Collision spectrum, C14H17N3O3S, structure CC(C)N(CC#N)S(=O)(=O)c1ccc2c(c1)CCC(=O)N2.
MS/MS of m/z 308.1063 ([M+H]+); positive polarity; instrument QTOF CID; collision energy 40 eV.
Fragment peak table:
| m/z | rel. int. |
|---|---|
| 91.0557 | 3 |
| 104.0495 | 4 |
| 105.0582 | 3 |
| 117.0570 | 3 |
| 118.0654 | 25 |
| 134.0596 | 7 |
| 145.0528 | 5 |
| 146.0606 | 100 |
| 147.0682 | 77 |
| 162.0557 | 61 |
| 174.0677 | 3 |
| 210.0233 | 34 |
| 239.0485 | 3 |
Collision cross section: 173.9
